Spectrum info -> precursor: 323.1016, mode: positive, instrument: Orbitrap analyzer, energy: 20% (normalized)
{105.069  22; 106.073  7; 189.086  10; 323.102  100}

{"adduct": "[M+Na]+", "candidate_formulas": "C12H23F2O2PS (-0.2 ppm), C13H17FN2O5 (+0.8 ppm), C14H21O5P (-0.9 ppm), C11H19F3N2O2S (+1.5 ppm); 21 CHNOPSFCl formulas within 5 ppm", "formula": "C14H21O5P", "precursor_ion": "C14H21NaO5P+", "smiles": "CCOC(=O)c1ccc(CP(=O)(OCC)OCC)cc1"}
